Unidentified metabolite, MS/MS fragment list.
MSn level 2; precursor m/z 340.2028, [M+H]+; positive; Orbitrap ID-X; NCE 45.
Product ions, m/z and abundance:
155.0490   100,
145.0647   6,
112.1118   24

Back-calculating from [M+H]+, 340.2028 - 1.0073 yields a neutral mass of 339.1955 Da.
Mass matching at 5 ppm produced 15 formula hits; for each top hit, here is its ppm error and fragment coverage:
C14H31Cl2N5 -0.4 ppm, 23%
C20H25N3O2 +2.5 ppm, 100%
C10H23F2N9O2 +3.7 ppm, 96%
Fragment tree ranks C20H25N3O2 first (+2.5 ppm, RDBE 10).
Top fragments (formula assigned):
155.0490 C11H7O+, loss of C9H19N3O
112.1118 C7H14N+, loss of C13H12N2O2
Give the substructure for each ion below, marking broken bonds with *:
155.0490 *C(=O)c1ccc2ccccc2c1
112.1118 *CC1CCN(C)CC1
Formula C20H25N3O2 - structure C(=O)(NCC(=O)NCC1CCN(C)CC1)c1ccc2ccccc2c1.
Other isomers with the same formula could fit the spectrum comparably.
